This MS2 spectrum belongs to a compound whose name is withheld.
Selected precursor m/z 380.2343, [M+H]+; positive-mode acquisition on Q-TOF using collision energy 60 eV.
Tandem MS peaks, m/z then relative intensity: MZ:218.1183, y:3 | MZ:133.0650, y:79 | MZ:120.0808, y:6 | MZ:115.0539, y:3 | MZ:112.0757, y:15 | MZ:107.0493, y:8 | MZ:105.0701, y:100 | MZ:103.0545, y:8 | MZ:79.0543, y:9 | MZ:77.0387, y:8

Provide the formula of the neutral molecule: C23H29N3O2. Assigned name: N-[2-(4-phenylpiperazin-1-yl)propyl]-3,4-dihydro-2H-1-benzopyran-3-carboxamide. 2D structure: CC(CNC(=O)C1COc2ccccc2C1)N1CCN(c2ccccc2)CC1.
